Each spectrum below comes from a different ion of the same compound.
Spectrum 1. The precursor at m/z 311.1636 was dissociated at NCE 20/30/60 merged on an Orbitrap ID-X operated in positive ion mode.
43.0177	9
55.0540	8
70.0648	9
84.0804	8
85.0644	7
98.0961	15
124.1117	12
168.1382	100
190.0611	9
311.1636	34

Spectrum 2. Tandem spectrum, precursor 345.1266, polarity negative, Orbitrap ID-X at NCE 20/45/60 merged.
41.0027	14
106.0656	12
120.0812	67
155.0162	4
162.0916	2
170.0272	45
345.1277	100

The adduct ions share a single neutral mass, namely 310.1563 from 311.1636 as [M+H]+; 310.1572 from 345.1266 as [M+Cl]-.
- MolecularFormula: C15H23ClN4O
- Enter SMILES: CN(c1ncc(Cl)cn1)C1CCN(CC2CCCO2)CC1
